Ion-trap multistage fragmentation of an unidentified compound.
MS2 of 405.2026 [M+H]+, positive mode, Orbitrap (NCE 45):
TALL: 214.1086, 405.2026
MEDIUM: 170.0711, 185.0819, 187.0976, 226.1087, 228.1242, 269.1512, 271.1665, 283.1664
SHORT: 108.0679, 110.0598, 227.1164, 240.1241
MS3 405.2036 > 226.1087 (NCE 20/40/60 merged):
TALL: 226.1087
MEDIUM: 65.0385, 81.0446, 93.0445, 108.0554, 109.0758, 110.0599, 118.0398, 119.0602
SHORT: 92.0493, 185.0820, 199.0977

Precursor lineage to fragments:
C22H25N6O2+ -(C10H13NO2)-> C12H12N5+
Q: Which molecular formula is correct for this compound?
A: C22H24N6O2
Q: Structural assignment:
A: c1(Nc2cc(C)ccn2)ccc(N2CCN(C(=O)COc3ccccc3)CC2)nn1
